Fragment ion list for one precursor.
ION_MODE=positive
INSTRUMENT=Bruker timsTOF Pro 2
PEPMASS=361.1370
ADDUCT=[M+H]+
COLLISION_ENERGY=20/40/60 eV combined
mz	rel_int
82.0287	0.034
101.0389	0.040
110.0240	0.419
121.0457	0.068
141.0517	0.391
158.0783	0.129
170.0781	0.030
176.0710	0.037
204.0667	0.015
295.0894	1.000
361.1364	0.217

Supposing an [M+H]+ ion, M works out to 361.1370 - 1.0073 = 360.1297 Da.
Elemental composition C19H18F2N2O3 (+3.3 ppm, RDBE 11), picked from 97 formulas within 10 ppm.
Here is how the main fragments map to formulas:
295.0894 C14H13F2N2O3+, loss of C5H6
158.0783 C8H10F2N+, loss of C11H9NO3
141.0517 C8H7F2+, loss of C11H12N2O3
110.0240 C5H4NO2+, loss of C14H15F2NO
101.0389 C8H5+, loss of C11H14F2N2O3
Fragment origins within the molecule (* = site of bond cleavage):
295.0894 *C1C(=O)N(CC(=O)NCCc2c(F)cccc2F)C(=O)C1*
158.0783 *NCCc1c(F)cccc1F
141.0517 *CCc1c(F)cccc1F
Output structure O=C(CN1C(=O)C2C3C=CC(C3)C2C1=O)NCCc1c(F)cccc1F, formula C19H18F2N2O3.
